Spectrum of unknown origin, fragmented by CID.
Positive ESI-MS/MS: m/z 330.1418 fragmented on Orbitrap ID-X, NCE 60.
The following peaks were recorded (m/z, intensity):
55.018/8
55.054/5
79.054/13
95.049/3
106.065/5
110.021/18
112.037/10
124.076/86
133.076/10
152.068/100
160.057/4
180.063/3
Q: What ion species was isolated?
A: [M+H]+
Q: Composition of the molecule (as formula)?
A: C15H18F3N3O2
Q: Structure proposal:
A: CCc1ccnc(C(=O)NC2CCCN(CC(F)(F)F)C2=O)c1
